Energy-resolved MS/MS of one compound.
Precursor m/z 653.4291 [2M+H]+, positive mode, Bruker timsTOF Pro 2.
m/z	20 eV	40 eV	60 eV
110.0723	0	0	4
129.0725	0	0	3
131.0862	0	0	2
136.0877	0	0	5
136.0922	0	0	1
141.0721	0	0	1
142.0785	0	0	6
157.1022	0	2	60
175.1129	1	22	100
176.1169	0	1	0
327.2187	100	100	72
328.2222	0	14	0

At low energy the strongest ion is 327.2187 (C19H27N4O+), but at high energy 175.1129 (C12H15O+) outgrows it.
fragments: 327.2187 C19H27N4O+; 175.1129 C12H15O+; 157.1022 C12H13+
formula: C19H26N4O
smiles: CCC(C)(C)c1ccccc1C(=O)NC(C)c1nnc2n1CCC2
name: 2-(2-methylbutan-2-yl)-N-(1-{5H,6H,7H-pyrrolo[2,1-c][1,2,4]triazol-3-yl}ethyl)benzamide
